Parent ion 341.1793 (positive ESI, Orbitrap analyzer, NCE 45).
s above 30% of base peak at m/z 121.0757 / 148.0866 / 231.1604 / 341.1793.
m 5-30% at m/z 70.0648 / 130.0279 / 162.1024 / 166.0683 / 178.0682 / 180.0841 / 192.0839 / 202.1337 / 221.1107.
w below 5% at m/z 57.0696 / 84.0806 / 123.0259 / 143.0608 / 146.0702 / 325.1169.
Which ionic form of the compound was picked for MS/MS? [M+H]+
What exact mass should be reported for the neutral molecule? 340.1722
Possible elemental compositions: C19H24N4S (-0.4 ppm), C13H23F3N4O3 (-0.6 ppm), C18H26ClFN2O (+0.7 ppm), C16H22F2N4O2 (+2.8 ppm), C10H24N6O7 (+4.0 ppm); 20 CHNOPSFCl formulas within 5 ppm
Identify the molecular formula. C19H24N4S
Can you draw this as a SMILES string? c1nc(C2CC2)cc(N2CCC(N3CCc4sccc4C3)CC2)n1
